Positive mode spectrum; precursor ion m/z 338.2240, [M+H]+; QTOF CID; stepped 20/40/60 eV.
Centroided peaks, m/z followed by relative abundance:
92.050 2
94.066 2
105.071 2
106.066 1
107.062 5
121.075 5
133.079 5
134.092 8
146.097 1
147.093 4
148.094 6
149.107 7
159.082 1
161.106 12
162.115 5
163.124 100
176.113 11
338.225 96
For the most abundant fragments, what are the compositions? 163.124 C10H15N2+; 161.106 C10H13N2+; 149.107 C9H13N2+
Proposed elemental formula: C21H27N3O
RDB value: 10
Detected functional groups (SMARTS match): secondary amine; aniline nitrogen; benzene ring; pyridine; pyrrolidine
Record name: 7-methyl-N-{[6-(pyrrolidin-1-yl)pyridin-3-yl]methyl}-2,3,4,5-tetrahydro-1-benzoxepin-5-amine
Molecular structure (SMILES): Cc1ccc2c(c1)C(NCc1ccc(N3CCCC3)nc1)CCCO2
